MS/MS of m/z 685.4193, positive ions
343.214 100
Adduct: [2M+H]+
Formula: C19H26N4O2
Instrument: Bruker timsTOF Pro 2
Collision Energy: 20 eV
Ccs: 267.1
